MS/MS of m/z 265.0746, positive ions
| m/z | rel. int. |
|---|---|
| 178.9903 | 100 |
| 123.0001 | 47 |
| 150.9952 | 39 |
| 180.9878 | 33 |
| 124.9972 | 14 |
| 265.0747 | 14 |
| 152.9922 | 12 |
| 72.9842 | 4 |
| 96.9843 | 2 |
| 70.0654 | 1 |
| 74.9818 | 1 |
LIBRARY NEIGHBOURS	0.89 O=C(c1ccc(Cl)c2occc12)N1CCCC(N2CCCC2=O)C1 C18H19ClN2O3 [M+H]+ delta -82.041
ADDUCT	[M+H]+
CANDIDATE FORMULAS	C8H16ClF3N2S (-0.6 ppm), C13H13ClN2O2 (+2.9 ppm), C6H15F2N2O5P (-5.1 ppm), C8H13FN4O3S (-7.3 ppm), C10H17ClN2O2S (-9.9 ppm); 34 CHNOPSFCl formulas within 10 ppm
FORMULA	C13H13ClN2O2
FRAGMENTS	178.9903 C9H4ClO2+; 150.9952 C8H4ClO+; 123.0001 C7H4Cl+
SMILES	NC1CCN(C(=O)c2ccc(Cl)c3occc23)C1
NAME	1-(7-chloro-1-benzofuran-4-carbonyl)pyrrolidin-3-amine
INSTRUMENT	Bruker timsTOF Pro 2
COLLISION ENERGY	20/40/60 eV combined
CCS	156.4
